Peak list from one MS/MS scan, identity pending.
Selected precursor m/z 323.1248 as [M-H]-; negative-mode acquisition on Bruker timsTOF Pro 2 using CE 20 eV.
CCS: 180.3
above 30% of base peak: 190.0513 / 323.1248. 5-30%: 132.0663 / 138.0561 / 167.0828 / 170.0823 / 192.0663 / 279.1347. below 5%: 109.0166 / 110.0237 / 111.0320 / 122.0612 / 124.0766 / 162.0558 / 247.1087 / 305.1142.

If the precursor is [M-H]-, then M = 323.1248 + 1.0073 = 324.1321 Da.
Mass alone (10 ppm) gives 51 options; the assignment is C15H20N2O6, error -0.2 ppm, RDBE 7.
Fragment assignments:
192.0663 C10H10NO3-, loss of C5H9NO3
190.0513 C10H8NO3-, loss of C5H11NO3
170.0823 C8H12NO3-, loss of C7H7NO3
138.0561 C7H8NO2-, loss of C8H11NO4
132.0663 C5H10NO3-, loss of C10H9NO3
Structural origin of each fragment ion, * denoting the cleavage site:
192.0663 *C(=O)C1CC(=O)N(Cc2ccco2)C1
190.0513 *C(=O)C1CC(=O)N(Cc2ccco2)C1
132.0663 *N(CCOC)CC(=O)O
The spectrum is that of 2-(1-{1-[(furan-2-yl)methyl]-5-oxopyrrolidin-3-yl}-N-(2-methoxyethyl)formamido)acetic acid, C15H20N2O6, SMILES COCCN(CC(=O)O)C(=O)C1CC(=O)N(Cc2ccco2)C1.
